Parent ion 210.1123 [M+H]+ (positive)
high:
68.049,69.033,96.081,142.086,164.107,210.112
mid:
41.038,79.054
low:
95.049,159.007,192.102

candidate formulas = C9H17F2NS (+0.2 ppm), C11H15NO3 (-0.8 ppm), C6H16ClN5O (+3.3 ppm), C5H16N5O2P (+4.1 ppm)
formula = C11H15NO3
precursor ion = C11H16NO3+
smiles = O=C(O)C1C2CCC(C2)N1C(=O)C1CC1
instrument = Orbitrap ID-X, MSn scans merged into one pseudo-MS2
collision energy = NCE 20/30/40/60 merged
